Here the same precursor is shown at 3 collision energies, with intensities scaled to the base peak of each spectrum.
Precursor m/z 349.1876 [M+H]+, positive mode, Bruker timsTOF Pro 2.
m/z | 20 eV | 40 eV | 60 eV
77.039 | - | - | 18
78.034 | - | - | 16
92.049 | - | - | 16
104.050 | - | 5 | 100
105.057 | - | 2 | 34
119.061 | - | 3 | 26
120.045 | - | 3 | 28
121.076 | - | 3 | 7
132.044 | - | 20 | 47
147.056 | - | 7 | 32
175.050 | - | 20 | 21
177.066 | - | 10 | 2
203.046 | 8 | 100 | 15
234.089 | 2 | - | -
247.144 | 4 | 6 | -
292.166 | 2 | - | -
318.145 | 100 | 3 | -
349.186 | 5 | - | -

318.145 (C16H20N3O4+) rules the low-energy spectrum, and 104.050 (C7H6N+) rules the high-energy one.
1. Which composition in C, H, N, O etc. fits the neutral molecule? C17H24N4O4
2. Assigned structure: C1CC(CO)CN(C(=O)c2cccc(NCC(=O)NC(=O)NC)c2)C1
